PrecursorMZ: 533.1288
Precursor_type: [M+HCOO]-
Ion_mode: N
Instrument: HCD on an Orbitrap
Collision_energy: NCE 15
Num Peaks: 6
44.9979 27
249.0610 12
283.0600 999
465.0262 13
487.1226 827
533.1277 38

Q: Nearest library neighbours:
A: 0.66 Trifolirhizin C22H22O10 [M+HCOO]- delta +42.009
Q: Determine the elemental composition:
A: C24H24O11
Q: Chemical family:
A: Isoflavonoid O-glycosides
Q: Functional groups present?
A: ester; phenol; alcohol; methoxy; glycoside; benzene ring
Q: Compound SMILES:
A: COc1cc2c(=O)c(-c3ccc(O)cc3)coc2cc1OC1OC(COC(C)=O)C(O)C(O)C1O
Q: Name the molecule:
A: 6''-O-ACETYLGLYCITIN
Q: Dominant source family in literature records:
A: Fabaceae
